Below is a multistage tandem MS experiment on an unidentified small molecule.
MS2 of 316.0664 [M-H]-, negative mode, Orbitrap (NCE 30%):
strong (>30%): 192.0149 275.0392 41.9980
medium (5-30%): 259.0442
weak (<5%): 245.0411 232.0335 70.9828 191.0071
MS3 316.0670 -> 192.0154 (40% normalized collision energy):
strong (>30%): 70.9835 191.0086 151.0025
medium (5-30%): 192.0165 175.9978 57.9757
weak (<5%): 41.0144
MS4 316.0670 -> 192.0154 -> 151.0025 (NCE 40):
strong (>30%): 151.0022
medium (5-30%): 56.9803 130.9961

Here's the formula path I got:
C14H11FN5OS- -(C5H6N3O)-> C9H5FN2S- -(CHN2)-> C8H4FS-
Q: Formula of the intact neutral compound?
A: C14H12FN5OS
Q: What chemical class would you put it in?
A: Organoheterocyclic compounds > Azoles > Thiazoles
Q: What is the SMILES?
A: CC(=NNc1nc(-c2ccc(F)cc2)cs1)c1nonc1C
